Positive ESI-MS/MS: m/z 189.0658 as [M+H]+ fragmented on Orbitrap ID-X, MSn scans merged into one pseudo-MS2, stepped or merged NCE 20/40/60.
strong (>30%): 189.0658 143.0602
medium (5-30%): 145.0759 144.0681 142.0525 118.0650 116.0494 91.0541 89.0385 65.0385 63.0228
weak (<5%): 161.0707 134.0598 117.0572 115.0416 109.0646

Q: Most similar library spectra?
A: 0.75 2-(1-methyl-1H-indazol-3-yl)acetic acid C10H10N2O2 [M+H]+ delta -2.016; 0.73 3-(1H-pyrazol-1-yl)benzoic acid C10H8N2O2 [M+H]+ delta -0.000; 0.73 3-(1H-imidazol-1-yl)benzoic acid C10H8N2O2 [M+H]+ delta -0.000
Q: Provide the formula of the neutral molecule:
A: C10H8N2O2
Q: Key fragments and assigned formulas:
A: 145.0759 C9H9N2+, 144.0681 C9H8N2+, 143.0602 C9H7N2+
Q: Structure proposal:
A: Cc1cc2nccnc2cc1C(=O)O
Q: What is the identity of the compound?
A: 7-Methylquinoxaline-6-carboxylic acid
